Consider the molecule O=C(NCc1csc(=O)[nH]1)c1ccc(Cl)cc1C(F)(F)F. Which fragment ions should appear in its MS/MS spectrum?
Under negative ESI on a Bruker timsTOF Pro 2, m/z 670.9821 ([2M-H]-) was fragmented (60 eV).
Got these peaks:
+++, over 30%:
221.994
++, 5 to 30%:
95.025; 99.986; 229.999
+, up to 5%:
263.986
CCS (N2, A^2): 226.5
